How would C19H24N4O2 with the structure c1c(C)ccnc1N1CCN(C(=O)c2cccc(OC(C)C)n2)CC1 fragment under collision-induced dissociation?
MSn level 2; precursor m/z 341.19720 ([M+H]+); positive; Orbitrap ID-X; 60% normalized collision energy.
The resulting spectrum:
135.09183|100 C8H11N2+
112.03932|94
121.03971|52 C6H5N2O+
171.05682|46
165.06628|38 C8H9N2O2+
94.02865|27 C5H4NO+
110.06008|9
178.13463|7 C10H16N3+
109.07603|6 C6H9N2+
161.10766|5 C10H13N2+
148.03919|4 C8H6NO2+
133.07571|4 C8H9N2+
45.03333|4 C2H5O+
56.04929|4 C3H6N+
66.03362|4 C4H4N+
191.08179|4 C10H11N2O2+
122.02348|4 C6H4NO2+
213.06671|3 C12H9N2O2+
185.07126|3 C11H9N2O+
